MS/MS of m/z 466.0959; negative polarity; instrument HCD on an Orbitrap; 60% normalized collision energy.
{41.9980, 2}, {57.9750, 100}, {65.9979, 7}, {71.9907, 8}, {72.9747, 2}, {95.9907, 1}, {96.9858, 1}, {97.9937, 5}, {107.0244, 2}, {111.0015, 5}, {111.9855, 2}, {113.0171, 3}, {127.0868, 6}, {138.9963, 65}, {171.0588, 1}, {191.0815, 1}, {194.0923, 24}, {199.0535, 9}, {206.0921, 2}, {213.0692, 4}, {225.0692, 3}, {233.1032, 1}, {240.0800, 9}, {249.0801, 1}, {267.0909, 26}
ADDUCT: [M+HCOO]-
NEUTRAL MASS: 421.0975
CANDIDATE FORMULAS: C11H19F4N7O2S2 (-0.2 ppm), C18H20ClN5O3S (+0.4 ppm), C18H17ClF5N3O (-0.8 ppm), C16H16FN7O4S (+2.0 ppm), C15H19Cl2F2N7O (-4.6 ppm); 111 CHNOPSFCl formulas within 5 ppm
FORMULA: C18H20ClN5O3S
RDBE: 11
GROUPS: amide, urea, benzene ring, piperidine, thiazole, aryl chloride
SMILES: NC(=O)C1CCN(C(=O)Cc2csc(NC(=O)Nc3ccc(Cl)cc3)n2)CC1
NAME: 1-[2-(2-{[(4-CHLOROPHENYL)CARBAMOYL]AMINO}-1,3-THIAZOL-4-YL)ACETYL]PIPERIDINE-4-CARBOXAMIDE
